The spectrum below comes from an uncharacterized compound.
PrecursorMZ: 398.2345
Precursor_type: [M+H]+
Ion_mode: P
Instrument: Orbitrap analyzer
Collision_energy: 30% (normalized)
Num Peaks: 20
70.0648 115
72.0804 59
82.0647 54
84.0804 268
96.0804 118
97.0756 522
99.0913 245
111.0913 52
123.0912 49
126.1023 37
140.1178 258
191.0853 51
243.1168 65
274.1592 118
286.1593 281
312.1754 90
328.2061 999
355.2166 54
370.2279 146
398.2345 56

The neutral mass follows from [M+H]+ as 398.2345 - 1.0073 = 397.2272 Da.
Q: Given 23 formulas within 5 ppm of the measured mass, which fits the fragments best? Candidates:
C14H32FN7O3S +0.2 ppm, 100%
C25H27N5 +1.5 ppm, 100%
C17H28F5N5 +1.9 ppm, 100%
C17H31N7O2S +3.1 ppm, 99%
Tied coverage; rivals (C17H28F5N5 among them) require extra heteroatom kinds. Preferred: C25H27N5, +1.5 ppm, RDBE 15.
Fragment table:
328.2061 C24H26N+, loss of CH2N4
312.1754 C23H22N+, loss of C2H6N4
286.1593 C21H20N+, loss of C4H8N4
274.1592 C20H20N+, loss of C5H8N4
96.0804 C6H10N+, loss of C19H18N4
84.0804 C5H10N+, loss of C20H18N4; tetrahydropyridinium (piperidine type)
70.0648 C4H8N+, loss of C21H20N4
Assign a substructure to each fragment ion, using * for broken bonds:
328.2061 *CCCCN1CCC(=C2c3ccccc3C=Cc3ccccc32)CC1
312.1754 *CCCN1CCC(=C2c3ccccc3C=Cc3ccccc32)CC1
286.1593 *CN1CCC(=C2c3ccccc3C=Cc3ccccc32)CC1
274.1592 *N1CCC(=C2c3ccccc3C=Cc3ccccc32)CC1
Ontology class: Benzenoids > Dibenzocycloheptenes
We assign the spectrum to AT-56, formula C25H27N5, SMILES c1cccc2c1C=Cc1ccccc1C2=C1CCN(CCCCc2nn[nH]n2)CC1.
